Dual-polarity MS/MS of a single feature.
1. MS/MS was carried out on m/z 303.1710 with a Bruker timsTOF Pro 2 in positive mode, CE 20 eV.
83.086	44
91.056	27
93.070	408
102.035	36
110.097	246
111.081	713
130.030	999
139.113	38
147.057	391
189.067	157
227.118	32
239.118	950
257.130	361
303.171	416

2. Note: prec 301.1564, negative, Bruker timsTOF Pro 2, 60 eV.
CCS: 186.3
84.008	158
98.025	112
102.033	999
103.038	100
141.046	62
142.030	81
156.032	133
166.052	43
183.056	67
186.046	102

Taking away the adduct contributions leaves 302.1637 from 303.1710 as [M+H]+, 302.1637 from 301.1564 as [M-H]-.
Question: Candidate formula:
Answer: C17H22N2O3
Question: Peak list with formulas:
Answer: from the [M-H]- precursor, 156.032 C9H4N2O-; 142.030 C9H4NO-; 102.033 C7H4N-; 98.025 C4H4NO2-; 84.008 C3H2NO2-
Question: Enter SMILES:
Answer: CCOC1CC(CO)(NC(=O)c2cccc(C#N)c2)C1(C)C
